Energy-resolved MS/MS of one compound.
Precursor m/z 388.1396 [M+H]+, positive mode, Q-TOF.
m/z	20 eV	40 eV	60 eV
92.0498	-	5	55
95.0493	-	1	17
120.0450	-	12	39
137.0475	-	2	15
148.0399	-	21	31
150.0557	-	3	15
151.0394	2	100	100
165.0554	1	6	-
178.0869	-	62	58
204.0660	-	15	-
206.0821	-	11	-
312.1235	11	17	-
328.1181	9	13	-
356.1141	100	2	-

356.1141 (C19H18NO6+) rules the low-energy spectrum, and 151.0394 (C8H7O3+) rules the high-energy one.
Assign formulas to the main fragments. 356.1141 C19H18NO6+; 328.1181 C18H18NO5+; 312.1235 C18H18NO4+; 206.0821 C11H12NO3+; 204.0660 C11H10NO3+; 178.0869 C10H12NO2+; 151.0394 C8H7O3+; 150.0557 C8H8NO2+. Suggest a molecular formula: C20H21NO7. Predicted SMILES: COC(=O)c1ccc(OC)cc1OCC(=O)Nc1ccc2c(c1)OCCCO2.
